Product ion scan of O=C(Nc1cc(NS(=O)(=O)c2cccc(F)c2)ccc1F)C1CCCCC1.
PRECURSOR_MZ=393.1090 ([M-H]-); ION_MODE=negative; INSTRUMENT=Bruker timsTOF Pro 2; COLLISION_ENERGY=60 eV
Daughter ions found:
95.0299 = 31 "C6H4F-"; 104.0376 = 46; 111.0252 = 16; 124.0208 = 29; 125.0523 = 76 "C6H6FN2-"; 132.0331 = 60 "C7H4N2O-"; 158.0414 = 9 "C10H5FN-"; 158.9917 = 31 "C6H4FO2S-"; 171.0496 = 8; 174.0924 = 7 "C11H12NO-"; 197.0515 = 13; 198.0596 = 42; 215.1185 = 100 "C13H15N2O-"; 217.0575 = 25; 219.0739 = 60; 225.0462 = 27; 226.0544 = 34; 235.1251 = 68 "C13H16FN2O-"; 309.0153 = 7 "C13H7F2N2O3S-"; 309.1396 = 7
CCS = 186.2
